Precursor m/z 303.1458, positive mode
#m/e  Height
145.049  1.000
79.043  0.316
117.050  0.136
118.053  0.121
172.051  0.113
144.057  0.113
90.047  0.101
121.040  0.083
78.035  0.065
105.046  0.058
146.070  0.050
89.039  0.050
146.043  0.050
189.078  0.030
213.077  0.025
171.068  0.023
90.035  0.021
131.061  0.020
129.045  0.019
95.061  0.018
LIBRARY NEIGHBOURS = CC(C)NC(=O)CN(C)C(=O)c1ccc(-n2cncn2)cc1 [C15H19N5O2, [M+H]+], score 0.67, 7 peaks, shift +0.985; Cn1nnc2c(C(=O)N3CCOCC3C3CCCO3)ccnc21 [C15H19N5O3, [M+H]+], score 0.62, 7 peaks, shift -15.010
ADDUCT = [M+H]+
CANDIDATE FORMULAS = C15H18N4O3 (+2.1 ppm), C11H24ClFN2O4 (-7.7 ppm), C15H21ClF2N2 (+7.9 ppm), C10H24F2N4S2 (-8.3 ppm); 33 CHNOPSFCl formulas within 10 ppm
FORMULA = C15H18N4O3
SMILES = CCC(C)C(NC(=O)c1cnn(-c2cccnc2)c1)C(=O)O
INSTRUMENT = Bruker timsTOF Pro 2
COLLISION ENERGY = 60 eV
CCS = 185.7
